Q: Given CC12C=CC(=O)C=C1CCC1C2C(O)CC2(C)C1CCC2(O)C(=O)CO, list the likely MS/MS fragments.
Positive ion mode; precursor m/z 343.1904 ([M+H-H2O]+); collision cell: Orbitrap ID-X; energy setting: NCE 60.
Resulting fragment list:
mass/charge, Rel. Int.
91.054, 37
119.085, 32
121.065, 76
147.080, 100
171.080, 41
173.096, 35
